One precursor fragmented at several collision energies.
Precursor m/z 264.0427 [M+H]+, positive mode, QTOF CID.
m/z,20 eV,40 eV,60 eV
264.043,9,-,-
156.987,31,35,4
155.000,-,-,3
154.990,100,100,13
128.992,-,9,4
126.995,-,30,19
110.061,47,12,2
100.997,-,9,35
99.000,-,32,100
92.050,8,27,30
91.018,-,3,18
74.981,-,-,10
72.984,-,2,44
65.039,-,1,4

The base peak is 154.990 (C7H4ClO2+) when the collision energy is low and 99.000 (C5H4Cl+) when it is high.
Fragments	154.990 C7H4ClO2+; 126.995 C6H4ClO+; 110.061 C6H8NO+; 99.000 C5H4Cl+; 92.050 C6H6N+; 91.018 C6H3O+
Formula	C13H10ClNO3
Smiles	Clc1cc(C(=O)OCc2ccccn2)ccc1O
